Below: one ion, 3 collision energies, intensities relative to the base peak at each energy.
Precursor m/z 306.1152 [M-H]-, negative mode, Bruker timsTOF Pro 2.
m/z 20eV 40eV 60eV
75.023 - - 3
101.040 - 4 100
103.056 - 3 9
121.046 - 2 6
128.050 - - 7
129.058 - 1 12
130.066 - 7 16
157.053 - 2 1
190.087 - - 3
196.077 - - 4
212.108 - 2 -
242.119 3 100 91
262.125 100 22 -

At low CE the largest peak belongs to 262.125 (C15H17FNO2-); by high CE, 101.040 (C8H5-) is largest.
1. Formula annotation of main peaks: 262.125 C15H17FNO2-, 242.119 C15H16NO2-, 130.066 C9H8N-, 129.058 C9H7N-, 101.040 C8H5-
2. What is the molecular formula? C16H18FNO4
3. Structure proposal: O=C(O)c1cc2c(cc1F)CCN(C(=O)C1CCOCC1)C2
